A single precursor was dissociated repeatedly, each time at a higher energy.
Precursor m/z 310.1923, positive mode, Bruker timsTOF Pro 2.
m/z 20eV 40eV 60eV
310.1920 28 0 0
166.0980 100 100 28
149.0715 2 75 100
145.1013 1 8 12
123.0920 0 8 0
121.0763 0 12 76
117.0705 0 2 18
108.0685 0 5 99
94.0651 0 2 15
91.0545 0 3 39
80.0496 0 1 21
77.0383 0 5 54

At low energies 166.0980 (C8H12N3O+) dominates the spectrum; 149.0715 (C8H9N2O+) does so at high energies.
adduct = [M+H]+
fragments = 166.0980 C8H12N3O+; 149.0715 C8H9N2O+; 145.1013 C11H13+; 121.0763 C7H9N2+; 117.0705 C9H9+; 108.0685 C6H8N2+; 94.0651 C6H8N+; 91.0545 C7H7+
formula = C19H23N3O
smiles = CCc1nnc(C)cc1C(=O)NC1(C)CCCc2ccccc21
